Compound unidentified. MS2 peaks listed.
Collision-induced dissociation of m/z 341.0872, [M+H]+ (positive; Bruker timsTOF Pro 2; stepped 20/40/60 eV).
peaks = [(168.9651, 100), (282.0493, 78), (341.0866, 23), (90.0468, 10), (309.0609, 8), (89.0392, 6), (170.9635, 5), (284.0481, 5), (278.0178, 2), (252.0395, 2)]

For [M+H]+ the neutral molecule weighs 341.0872 - 1.0073 = 340.0799.
The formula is C15H21BrN2O2 (+3.8 ppm, RDBE 6).
Fragment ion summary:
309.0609 C14H18BrN2O+, loss of methanol (CH4O)
282.0493 C13H17BrNO+, loss of C2H5NO
168.9651 C7H6Br+, loss of C8H16N2O2
90.0468 C7H6+, loss of C8H16BrN2O2
89.0392 C7H5+, loss of C8H17BrN2O2
Here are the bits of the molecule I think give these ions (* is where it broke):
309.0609 *CC1(C(=O)NC)CCCN1Cc1ccccc1Br
282.0493 *C1(COC)CCCN1Cc1ccccc1Br
168.9651 *Cc1ccccc1Br
90.0468 *Cc1ccccc1*
The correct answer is 1-[(2-bromophenyl)methyl]-2-(methoxymethyl)-N-methylpyrrolidine-2-carboxamide, C15H21BrN2O2, SMILES CNC(=O)C1(COC)CCCN1Cc1ccccc1Br.
